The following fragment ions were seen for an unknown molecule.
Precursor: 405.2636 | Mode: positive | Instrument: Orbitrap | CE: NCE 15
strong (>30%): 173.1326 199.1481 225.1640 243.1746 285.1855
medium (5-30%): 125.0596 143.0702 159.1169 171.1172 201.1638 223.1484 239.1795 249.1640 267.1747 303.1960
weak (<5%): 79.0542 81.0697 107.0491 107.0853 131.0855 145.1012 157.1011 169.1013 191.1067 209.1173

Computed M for [M+H]+: 405.2636 - 1.0073 = 404.2563
Tolerance 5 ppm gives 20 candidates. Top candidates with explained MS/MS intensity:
C24H36O5 +0.1 ppm, 89%
C25H32N4O -3.2 ppm, 82%
C25H37FOS +3.5 ppm, 79%
m/z 285.1855 fits C24H36O5 (as C19H25O2+) and rules out C25H32N4O.
Fragment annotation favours C24H36O5, with a +0.1 ppm error and RDBE of 7.
Identify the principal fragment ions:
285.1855 C19H25O2+, loss of C5H12O3
267.1747 C19H23O+, loss of C5H14O4
243.1746 C17H23O+, loss of C7H14O4
225.1640 C17H21+, loss of C7H16O5
201.1638 C15H21+, loss of C9H16O5
199.1481 C15H19+, loss of C9H18O5
173.1326 C13H17+, loss of C11H20O5
Annotated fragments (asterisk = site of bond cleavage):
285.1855 *C1CC(=O)OC(CCC2C(C)C=CC3=CC(C)CC(*)C32)C1
173.1326 *CC1C(C)C=CC2=CC(C)CC(*)C21
Which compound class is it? Lactones / Delta valerolactones
Source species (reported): Aspergillus terreus, Monascus ruber, Monascus purpureus and 2 more
Verdict: lovastatin, formula C24H36O5, SMILES CCC(C)C(=O)OC1CC(C)C=C2C=CC(C)C(CCC3CC(O)CC(=O)O3)C21.
Isomeric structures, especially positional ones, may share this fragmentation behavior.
